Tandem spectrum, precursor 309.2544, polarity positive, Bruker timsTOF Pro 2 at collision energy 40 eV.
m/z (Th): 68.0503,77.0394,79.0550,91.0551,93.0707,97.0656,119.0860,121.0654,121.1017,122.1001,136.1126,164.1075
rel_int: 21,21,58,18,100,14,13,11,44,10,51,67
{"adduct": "[M+H]+", "neutral_mass": "308.2464", "precursor_ion": "C18H33N2O2+", "fragments": "164.1075 C10H14NO+, 136.1126 C9H14N+, 121.1017 C9H13+, 93.0707 C7H9+, 91.0551 C7H7+, 79.0550 C6H7+, 77.0394 C6H5+, 68.0503 C4H6N+", "formula": "C18H32N2O2", "rdbe": "4", "groups": "methoxy, urea, piperidine, pyrrolidine", "smiles": "COCC(CC(C)(C)C)NC(=O)N1C2CCC1CC1(CC1)C2"}
